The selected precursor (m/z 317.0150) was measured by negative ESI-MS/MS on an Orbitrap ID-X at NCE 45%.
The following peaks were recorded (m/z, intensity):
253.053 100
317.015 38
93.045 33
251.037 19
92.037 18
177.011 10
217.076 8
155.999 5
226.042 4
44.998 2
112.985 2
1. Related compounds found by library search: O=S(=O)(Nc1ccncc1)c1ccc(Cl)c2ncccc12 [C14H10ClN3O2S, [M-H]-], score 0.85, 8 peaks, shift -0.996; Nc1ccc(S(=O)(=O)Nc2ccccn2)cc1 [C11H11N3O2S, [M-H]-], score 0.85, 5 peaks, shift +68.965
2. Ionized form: [M-H]-
3. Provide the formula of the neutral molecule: C15H11ClN2O2S
4. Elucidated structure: O=S(=O)(Nc1cccnc1)c1ccc(Cl)c2ccccc12
